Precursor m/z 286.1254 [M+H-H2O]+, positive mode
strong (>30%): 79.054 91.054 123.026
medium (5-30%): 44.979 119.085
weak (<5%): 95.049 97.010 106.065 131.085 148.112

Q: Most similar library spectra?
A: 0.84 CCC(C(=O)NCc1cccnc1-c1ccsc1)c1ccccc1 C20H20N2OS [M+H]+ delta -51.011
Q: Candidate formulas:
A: C17H21NO2S (-2.0 ppm), C10H24ClFN3O2P (+2.7 ppm), C15H15F2N5 (-2.8 ppm); 16 CHNOPSFCl formulas within 5 ppm
Q: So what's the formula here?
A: C17H21NO2S
Q: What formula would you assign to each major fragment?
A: 148.112 C10H14N+; 123.026 C7H7S+; 119.085 C9H11+; 91.054 C7H7+; 79.054 C6H7+
Q: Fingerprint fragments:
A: 91.054 = benzyl/tropylium
Q: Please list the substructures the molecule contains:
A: amide, alcohol, benzene ring, thiophene
Q: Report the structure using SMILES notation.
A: CCC(C(=O)NCCC(O)c1cccs1)c1ccccc1
Q: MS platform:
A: Orbitrap ID-X
Q: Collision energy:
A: NCE 60%
